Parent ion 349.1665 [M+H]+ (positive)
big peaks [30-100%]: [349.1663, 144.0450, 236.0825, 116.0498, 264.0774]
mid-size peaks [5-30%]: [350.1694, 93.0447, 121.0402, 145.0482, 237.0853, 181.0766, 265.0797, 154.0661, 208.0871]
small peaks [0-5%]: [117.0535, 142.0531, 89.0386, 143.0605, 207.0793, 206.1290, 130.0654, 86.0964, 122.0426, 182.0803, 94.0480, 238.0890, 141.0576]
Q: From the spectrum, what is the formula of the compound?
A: C20H20N4O2
Q: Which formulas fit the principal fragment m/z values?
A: 264.0774 C15H10N3O2+, 236.0825 C14H10N3O+, 144.0450 C9H6NO+, 116.0498 C8H6N+, 93.0447 C5H5N2+
Q: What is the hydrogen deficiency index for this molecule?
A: 13
Q: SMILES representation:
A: O=C(Nc1ccc(C(=O)N2CCCCC2)nc1)c1cccc2cc[nH]c12
Q: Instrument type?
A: Bruker timsTOF Pro 2
Q: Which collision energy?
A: 20/40/60 eV combined
Q: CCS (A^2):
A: 191.7
